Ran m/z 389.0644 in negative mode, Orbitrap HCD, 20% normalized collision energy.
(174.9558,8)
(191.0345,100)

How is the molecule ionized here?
[M+Cl]-
Anyone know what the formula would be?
C16H18O9
Can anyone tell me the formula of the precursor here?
C16H18ClO9-
Fragment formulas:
191.0345 C10H7O4-
What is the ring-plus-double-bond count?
8
Chemical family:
Coumarins and derivatives / Coumarin glycosides
Assign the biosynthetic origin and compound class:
Shikimates and Phenylpropanoids; Coumarins
Substructure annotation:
alcohol; methoxy; glycoside; benzene ring
Best-matching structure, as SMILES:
COc1cc2ccc(=O)oc2cc1OC1OC(CO)C(O)C(O)C1O
What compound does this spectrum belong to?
Scopolin
Occurrence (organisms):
Murraya paniculata, Artemisia iwayomogi and 34 more
